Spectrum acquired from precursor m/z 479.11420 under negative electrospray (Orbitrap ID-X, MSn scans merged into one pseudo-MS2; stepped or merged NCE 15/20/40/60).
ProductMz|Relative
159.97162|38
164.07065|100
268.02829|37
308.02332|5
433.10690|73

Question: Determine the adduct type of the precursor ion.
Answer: [M+HCOO]-
Question: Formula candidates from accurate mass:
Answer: C13H19F5N6O3S (+0.1 ppm), C22H24Cl2N2O3 (-0.9 ppm), C20H19F5O5 (+1.7 ppm), C22H19N4O4P (+3.7 ppm), C20H23ClN4O3S (-4.5 ppm); 134 CHNOPSFCl formulas within 5 ppm
Question: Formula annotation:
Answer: C22H24Cl2N2O3
Question: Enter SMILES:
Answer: O=C(Nc1ccc(Cl)c(Cl)c1)C1CCC(N2C(=O)C3C4CCC(C4)C3C2=O)CC1
